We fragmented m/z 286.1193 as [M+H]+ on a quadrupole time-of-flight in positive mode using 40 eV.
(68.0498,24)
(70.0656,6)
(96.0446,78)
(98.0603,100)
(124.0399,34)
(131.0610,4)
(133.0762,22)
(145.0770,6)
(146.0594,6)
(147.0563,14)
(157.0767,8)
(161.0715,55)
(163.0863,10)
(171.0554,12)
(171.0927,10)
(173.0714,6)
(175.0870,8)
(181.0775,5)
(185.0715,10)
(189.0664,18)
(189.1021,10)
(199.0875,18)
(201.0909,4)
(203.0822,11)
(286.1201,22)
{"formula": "C15H15N3O3", "precursor_ion": "C15H16N3O3+", "fragments": "161.0715 C9H9N2O+; 98.0603 C5H8NO+; 96.0446 C5H6NO+", "groups": "amide; lactam; benzene ring", "smiles": "Cc1nc(C)c(C(=O)Nc2ccc3c(c2)CCC(=O)N3)o1"}
